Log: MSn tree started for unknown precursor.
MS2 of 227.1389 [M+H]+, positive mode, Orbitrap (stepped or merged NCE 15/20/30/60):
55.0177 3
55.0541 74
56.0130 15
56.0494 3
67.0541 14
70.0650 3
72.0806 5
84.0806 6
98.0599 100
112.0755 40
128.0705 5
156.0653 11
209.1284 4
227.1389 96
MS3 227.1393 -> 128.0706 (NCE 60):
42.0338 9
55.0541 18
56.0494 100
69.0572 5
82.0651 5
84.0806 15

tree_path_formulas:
C11H19N2O3+ -(C5H9NO)-> C6H10NO2+
What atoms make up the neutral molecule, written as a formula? C11H18N2O3. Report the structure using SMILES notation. O=C(O)C1CCN(C(=O)N2CCCC2)CC1.
